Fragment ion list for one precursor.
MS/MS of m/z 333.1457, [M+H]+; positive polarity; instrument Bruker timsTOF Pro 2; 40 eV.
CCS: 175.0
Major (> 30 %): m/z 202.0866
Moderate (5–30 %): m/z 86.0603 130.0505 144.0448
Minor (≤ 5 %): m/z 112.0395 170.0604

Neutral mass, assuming [M+H]+: 333.1457 - 1.0073 = 332.1384 Da.
Of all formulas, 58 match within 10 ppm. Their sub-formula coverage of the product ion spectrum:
C10H18ClFN10 -1.3 ppm, 100%
C17H20N2O5 +3.6 ppm, 100%
C15H17FN6O2 -3.8 ppm, 100%
C16H21N4O2P -5.4 ppm, 100%
Parsimony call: C17H20N2O5 (+3.6 ppm, RDBE 9) beats C10H18ClFN10, which covers the fragments equally but needs more heteroatom kinds.
Diagnostic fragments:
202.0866 C12H12NO2+, loss of C5H9NO3
144.0448 C9H6NO+, loss of C8H15NO4
130.0505 C5H8NO3+, loss of C12H13NO2
86.0603 C4H8NO+, loss of C13H13NO4
Note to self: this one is C(Cn1cc(C(=O)N2CCOC(C(=O)O)C2)c2ccccc21)OC, C17H20N2O5.
